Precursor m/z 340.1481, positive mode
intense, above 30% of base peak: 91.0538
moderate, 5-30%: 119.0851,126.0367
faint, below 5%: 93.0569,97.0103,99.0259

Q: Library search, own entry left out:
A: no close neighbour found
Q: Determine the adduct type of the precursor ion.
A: [M+H]+
Q: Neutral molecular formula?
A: C19H21N3OS
Q: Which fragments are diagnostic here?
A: 91.0538 = benzyl/tropylium
Q: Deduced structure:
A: CCC(C(=O)NCC(c1ccsc1)n1cccn1)c1ccccc1
Q: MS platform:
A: Orbitrap ID-X
Q: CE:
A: 60% (normalized)
